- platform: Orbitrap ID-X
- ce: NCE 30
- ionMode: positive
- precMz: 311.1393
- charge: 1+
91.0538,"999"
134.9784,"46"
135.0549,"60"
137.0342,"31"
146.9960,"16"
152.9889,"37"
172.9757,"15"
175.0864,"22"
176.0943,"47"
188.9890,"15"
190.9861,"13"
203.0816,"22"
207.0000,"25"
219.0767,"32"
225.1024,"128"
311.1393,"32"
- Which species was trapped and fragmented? [M+H]+
- Calc. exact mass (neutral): 310.1317
- Elemental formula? C18H18N2O3
- Which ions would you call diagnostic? 91.0538 = benzyl/tropylium
- List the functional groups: alcohol; benzene ring; pyridine; pyrimidine
- Enter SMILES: Cc1nc2c(OCc3ccccc3)cccn2c(=O)c1CCO
